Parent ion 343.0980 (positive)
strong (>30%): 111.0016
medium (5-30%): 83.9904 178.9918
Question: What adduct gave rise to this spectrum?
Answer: [M+H]+
Question: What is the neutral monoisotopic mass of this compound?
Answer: 342.0899
Question: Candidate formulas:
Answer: C15H14N6O2S (+2.4 ppm), C11H19FN2O7S (+3.0 ppm), C13H24FO3PS2 (+5.5 ppm), C12H20F2N2O3S2 (+7.0 ppm), C11H18Cl2F2N6 (-9.0 ppm); 103 CHNOPSFCl formulas within 10 ppm
Question: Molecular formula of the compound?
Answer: C15H14N6O2S
Question: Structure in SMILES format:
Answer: O=C(c1cnc2sccn2c1=O)N1CCN(c2cnccn2)CC1
Question: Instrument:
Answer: Bruker timsTOF Pro 2
Question: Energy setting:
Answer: 60 eV
Question: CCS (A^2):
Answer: 173.3
